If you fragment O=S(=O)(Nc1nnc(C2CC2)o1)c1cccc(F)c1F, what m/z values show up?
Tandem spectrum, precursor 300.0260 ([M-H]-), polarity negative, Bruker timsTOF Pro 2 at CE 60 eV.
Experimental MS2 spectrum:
strong (>30%): 93.015 [C6H2F-] 113.021 [C6H3F2-]
medium (5-30%): 73.009 [C6H-] 103.968 129.016 153.027 216.989
weak (<5%): 133.021 150.024
